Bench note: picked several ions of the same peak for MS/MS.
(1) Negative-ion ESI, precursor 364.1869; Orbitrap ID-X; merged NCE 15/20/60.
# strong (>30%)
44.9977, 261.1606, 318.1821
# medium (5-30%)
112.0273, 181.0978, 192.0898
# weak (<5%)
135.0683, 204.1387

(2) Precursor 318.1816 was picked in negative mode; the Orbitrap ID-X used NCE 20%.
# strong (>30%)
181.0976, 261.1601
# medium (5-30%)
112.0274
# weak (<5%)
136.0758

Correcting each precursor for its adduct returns 319.1887 from 364.1869 as [M+HCOO]-, 319.1889 from 318.1816 as [M-H]-.
Q: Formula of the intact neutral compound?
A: C17H25N3O3
Q: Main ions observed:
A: from the [M-H]- precursor, 261.1601 C15H21N2O2-; 181.0976 C9H13N2O2-; 112.0274 C4H4N2O2-
Q: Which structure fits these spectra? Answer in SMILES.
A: CCc1cc(C(=O)N(CC(=O)NC)CC2CCC2)cn(C)c1=O
Q: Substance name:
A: 2-[N-(cyclobutylmethyl)-1-(5-ethyl-1-methyl-6-oxo-1,6-dihydropyridin-3-yl)formamido]-N-methylacetamide
